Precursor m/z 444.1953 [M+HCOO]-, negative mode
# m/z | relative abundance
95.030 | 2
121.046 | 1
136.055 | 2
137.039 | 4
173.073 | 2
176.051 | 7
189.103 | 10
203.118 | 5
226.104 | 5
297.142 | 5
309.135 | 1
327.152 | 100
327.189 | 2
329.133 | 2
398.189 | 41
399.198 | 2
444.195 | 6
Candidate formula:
C22H26FN3O3
Assigned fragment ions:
398.189 C22H25FN3O3-, 327.152 C19H20FN2O2-, 297.142 C18H18FN2O-, 203.118 C12H15N2O-, 189.103 C11H13N2O-
Ring/double-bond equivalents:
11
Give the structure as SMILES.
NC(=O)CCN(Cc1ccccc1)C(=O)CN1CCOC(c2ccc(F)cc2)C1
Instrument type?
Bruker timsTOF Pro 2
Energy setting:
20/40/60 eV combined
Collision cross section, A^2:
206.3
